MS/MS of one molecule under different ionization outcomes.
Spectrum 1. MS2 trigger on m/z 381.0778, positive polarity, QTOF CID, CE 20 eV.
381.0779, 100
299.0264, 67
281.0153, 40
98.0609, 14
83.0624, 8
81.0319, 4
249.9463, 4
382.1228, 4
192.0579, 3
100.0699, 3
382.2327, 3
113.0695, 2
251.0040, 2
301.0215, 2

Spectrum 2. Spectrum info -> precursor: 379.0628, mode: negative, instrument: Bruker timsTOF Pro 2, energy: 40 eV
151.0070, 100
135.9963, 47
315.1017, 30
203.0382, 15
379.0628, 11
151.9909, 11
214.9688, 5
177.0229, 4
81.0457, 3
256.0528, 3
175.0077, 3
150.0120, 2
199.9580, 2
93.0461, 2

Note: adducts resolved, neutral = 380.0705 from 381.0778 as [M+H]+, 380.0701 from 379.0628 as [M-H]-.
Based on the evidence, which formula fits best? C16H17ClN4O3S. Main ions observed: from the [M+H]+ precursor, 299.0264 C12H12ClN2O3S+; 281.0153 C12H10ClN2O2S+; 98.0609 C5H8NO+; 81.0319 C5H5O+. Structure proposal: Cn1cc(C2OCCCC2NS(=O)(=O)c2ccc(Cl)cc2C#N)cn1.
